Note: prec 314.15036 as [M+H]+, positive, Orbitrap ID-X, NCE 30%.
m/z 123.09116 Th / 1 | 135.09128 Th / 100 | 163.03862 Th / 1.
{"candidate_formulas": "C17H19N3O3 (+1.4 ppm), C9H23N5O5S (+3.5 ppm), C16H24ClNO3 (-4.4 ppm); 17 CHNOPSFCl formulas within 5 ppm", "formula": "C17H19N3O3", "fragments": "135.09128 C8H11N2+", "smiles": "c1cc(C(=O)NCc2cc(C3CC3)n(C)n2)ccc1C(=O)OC"}
